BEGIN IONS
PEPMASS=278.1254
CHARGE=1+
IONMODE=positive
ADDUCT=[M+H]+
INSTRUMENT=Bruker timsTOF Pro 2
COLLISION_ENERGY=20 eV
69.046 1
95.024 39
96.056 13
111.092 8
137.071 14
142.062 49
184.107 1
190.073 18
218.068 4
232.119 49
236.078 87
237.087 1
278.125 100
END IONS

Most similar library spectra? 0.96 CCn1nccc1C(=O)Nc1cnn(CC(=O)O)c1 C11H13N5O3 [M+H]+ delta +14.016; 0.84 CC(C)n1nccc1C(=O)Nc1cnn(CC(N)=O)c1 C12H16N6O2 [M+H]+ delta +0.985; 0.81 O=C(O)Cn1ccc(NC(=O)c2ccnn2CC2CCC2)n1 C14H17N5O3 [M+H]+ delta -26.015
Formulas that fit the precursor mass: C12H15N5O3 (+2.3 ppm), C10H20N3O4P (-3.7 ppm), C9H19N5O3S (-9.9 ppm); 16 CHNOPSFCl formulas within 10 ppm
Formula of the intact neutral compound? C12H15N5O3
Assign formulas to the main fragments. 236.078 C9H10N5O3+; 232.119 C11H14N5O+; 142.062 C5H8N3O2+
Losses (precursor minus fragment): C3H6 (propene) to 236.078; CH2O2 (formic acid (or H2O + CO)) to 232.119
How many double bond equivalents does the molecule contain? 8
Structure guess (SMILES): CCCn1nccc1C(=O)Nc1cnn(CC(=O)O)c1
